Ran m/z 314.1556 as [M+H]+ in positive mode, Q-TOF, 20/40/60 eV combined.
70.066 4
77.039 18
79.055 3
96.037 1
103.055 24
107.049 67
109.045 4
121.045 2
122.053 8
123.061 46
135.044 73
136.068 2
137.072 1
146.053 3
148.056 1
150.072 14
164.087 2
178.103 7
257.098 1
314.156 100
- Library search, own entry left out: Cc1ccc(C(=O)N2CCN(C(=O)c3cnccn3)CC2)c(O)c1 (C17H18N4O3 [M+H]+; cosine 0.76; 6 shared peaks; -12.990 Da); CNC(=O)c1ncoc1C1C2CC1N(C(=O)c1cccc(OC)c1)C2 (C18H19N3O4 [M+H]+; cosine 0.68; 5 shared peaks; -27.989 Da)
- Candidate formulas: C19H20FNO2 (+1.6 ppm), C9H18F3N7O2 (+2.9 ppm), C12H25FNO5P (+9.2 ppm); 29 CHNOPSFCl formulas within 10 ppm
- Based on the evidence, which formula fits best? C19H20FNO2
- Fragment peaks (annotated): 178.103 C11H13FN+, 150.072 C9H9FN+, 135.044 C8H7O2+, 123.061 C8H8F+, 122.053 C8H7F+, 107.049 C7H7O+, 103.055 C8H7+, 77.039 C6H5+
- What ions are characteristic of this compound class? 109.045 = fluorobenzyl, 77.039 = phenyl
- Structure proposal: O=C(O)c1ccc(CN(CCc2ccc(F)cc2)C2CC2)cc1
